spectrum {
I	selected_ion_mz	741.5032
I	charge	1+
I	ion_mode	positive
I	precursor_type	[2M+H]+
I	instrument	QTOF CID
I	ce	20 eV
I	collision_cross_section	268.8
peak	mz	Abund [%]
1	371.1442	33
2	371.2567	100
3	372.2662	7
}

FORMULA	C20H30N6O
FRAGMENTS	371.2567 C20H31N6O+
